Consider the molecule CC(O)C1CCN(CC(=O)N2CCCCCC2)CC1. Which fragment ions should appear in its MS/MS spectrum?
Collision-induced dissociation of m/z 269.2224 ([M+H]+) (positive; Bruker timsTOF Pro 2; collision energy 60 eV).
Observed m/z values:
(77.039 16) <C6H5+>
(79.055 52) <C6H7+>
(81.071 69) <C6H9+>
(82.067 26) <C5H8N+>
(94.066 44) <C6H8N+>
(95.073 34) <C6H9N+>
(95.086 15) <C7H11+>
(96.081 44) <C6H10N+>
(97.065 55) <C6H9O+>
(98.097 22) <C6H12N+>
(108.081 32) <C7H10N+>
(109.089 48) <C7H11N+>
(122.097 21) <C8H12N+>
(124.112 100) <C8H14N+>
(140.107 30) <C8H14NO+>
(142.123 62) <C8H16NO+>
